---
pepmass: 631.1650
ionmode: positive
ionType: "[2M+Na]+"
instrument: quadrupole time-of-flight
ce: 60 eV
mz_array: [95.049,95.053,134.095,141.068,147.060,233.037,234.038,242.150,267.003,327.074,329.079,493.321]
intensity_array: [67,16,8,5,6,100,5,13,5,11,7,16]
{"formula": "C15H16N2O3S", "fragments": "95.049 C6H7O+", "smiles": "Cc1ccc(CN(C)S(=O)(=O)Cc2ccccc2C#N)o1"}
